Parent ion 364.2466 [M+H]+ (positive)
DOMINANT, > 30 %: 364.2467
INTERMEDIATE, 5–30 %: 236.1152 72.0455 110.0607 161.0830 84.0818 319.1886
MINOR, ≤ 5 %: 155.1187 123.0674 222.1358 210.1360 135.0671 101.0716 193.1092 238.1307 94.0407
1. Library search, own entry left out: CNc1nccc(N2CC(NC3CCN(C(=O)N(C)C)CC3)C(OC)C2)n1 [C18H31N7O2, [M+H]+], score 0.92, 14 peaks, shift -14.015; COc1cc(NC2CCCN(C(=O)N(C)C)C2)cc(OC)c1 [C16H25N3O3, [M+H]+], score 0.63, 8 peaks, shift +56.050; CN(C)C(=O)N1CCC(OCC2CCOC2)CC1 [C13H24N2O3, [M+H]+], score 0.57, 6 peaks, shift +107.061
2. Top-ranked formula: C17H29N7O2
3. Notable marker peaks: 84.0818 = tetrahydropyridinium (piperidine type)
4. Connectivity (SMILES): COC1CN(c2ccnc(N)n2)CC1NC1CCN(C(=O)N(C)C)CC1
5. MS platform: Bruker timsTOF Pro 2
6. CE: 20/40/60 eV combined
7. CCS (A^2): 183.8
